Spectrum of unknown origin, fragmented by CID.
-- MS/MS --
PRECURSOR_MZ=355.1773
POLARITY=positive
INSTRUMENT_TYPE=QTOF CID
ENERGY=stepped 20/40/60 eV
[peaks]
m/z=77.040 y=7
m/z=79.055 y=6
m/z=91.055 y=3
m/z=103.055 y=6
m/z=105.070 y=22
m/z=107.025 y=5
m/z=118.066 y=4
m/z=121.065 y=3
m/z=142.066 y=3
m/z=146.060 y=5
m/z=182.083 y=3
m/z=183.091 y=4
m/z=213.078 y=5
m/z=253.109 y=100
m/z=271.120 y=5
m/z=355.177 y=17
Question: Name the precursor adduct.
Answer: [M+H]+
Question: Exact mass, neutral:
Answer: 354.1692
Question: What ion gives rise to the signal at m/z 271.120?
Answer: C14H15N4O2+
Question: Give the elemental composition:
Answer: C19H22N4O3
Question: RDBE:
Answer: 11
Question: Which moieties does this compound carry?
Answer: aniline nitrogen, benzene ring, pyrimidine
Question: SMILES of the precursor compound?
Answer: Cc1noc2ncnc(NCc3cccc(COC4CCOCC4)c3)c12
